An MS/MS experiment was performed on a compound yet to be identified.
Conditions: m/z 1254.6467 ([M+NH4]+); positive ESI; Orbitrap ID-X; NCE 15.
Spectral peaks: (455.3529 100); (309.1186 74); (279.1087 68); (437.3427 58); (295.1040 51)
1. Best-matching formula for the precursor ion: C59H100NO27+
2. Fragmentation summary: 309.1186 C12H21O9+, 279.1087 C11H19O8+
3. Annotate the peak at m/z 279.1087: C11H19O8+
4. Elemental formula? C59H96O27
5. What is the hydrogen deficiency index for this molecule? 12
6. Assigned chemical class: Prenol lipids / Terpene glycosides
7. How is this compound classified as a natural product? Terpenoids / Triterpenoids / Oleanane triterpenoids
8. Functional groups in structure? ester; alcohol; glycoside
9. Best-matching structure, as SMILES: CC1OC(OC2C(CO)OC(OCC3OC(OC(=O)C45CCC(C)(C)CC4C4=CCC6C7(C)CCC(OC8OCC(O)C(OC9OC(CO)C(O)C(O)C9O)C8O)C(C)(CO)C7CCC6(C)C4(C)CC5)C(O)C(O)C3O)C(O)C2O)C(O)C(O)C1O
10. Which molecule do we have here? leiyemudanoside B
11. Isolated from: Akebia trifoliata, Akebia quinata
